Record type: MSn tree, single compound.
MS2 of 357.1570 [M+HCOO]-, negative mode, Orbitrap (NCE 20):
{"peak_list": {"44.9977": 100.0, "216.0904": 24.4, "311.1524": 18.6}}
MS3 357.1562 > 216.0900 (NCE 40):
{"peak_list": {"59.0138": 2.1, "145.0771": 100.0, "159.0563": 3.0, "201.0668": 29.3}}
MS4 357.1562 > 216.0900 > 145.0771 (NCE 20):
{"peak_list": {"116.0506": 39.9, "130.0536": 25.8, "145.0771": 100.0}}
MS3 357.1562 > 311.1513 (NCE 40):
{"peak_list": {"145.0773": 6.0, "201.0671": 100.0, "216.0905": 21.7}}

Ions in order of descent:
C18H21N4O4- -(C6H9N2O2)-> C12H12N2O2- -(C3H3O2)-> C9H9N2-
C18H21N4O4- -(CH2O2)-> C17H19N4O2-
FORMULA: C17H20N4O2
SMILES: CC(=O)Nc1c(OCc2cncn2C)n(C)c2c(C)cccc12
